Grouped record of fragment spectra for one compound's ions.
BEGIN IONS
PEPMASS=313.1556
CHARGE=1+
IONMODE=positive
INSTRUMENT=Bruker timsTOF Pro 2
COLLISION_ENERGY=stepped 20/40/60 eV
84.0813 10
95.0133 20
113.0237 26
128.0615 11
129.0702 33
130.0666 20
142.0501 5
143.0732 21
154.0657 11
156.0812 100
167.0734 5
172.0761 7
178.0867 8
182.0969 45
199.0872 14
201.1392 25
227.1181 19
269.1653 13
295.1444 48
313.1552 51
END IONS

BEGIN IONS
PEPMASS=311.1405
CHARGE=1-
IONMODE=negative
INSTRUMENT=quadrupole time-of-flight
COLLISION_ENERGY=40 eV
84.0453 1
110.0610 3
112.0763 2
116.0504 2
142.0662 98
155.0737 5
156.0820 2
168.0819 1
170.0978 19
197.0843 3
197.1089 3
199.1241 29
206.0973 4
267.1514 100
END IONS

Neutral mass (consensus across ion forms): 312.1483 from 313.1556 as [M+H]+, 312.1478 from 311.1405 as [M-H]-
Give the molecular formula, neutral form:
C18H20N2O3
Top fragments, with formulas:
from the [M+H]+ precursor, 295.1444 C18H19N2O2+, 182.0969 C13H12N+, 156.0812 C11H10N+, 129.0702 C10H9+, 113.0237 C5H5O3+
Deduced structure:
O=C(O)C1(C(=O)N2CCC(c3c[nH]c4ccccc34)CC2)CC1
